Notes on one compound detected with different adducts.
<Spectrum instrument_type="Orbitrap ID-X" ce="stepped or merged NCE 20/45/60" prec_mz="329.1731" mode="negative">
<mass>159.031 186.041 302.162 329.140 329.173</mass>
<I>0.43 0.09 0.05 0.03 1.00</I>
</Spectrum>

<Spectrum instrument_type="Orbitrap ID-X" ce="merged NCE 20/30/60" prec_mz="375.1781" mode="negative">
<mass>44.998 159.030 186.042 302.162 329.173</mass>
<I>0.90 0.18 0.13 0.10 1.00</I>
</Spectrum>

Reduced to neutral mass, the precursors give 330.1804 from 329.1731 as [M-H]-, 330.1799 from 375.1781 as [M+HCOO]-.
Q: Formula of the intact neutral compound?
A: C16H22N6O2
Q: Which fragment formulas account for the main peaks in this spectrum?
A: from the [M+HCOO]- precursor, 329.173 C16H21N6O2-; 302.162 C15H20N5O2-; 186.042 C8H4N5O-
Q: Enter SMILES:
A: O(C)CC1(C)CCN(C(=O)Nc2cnn(-c3ncccn3)c2)CC1
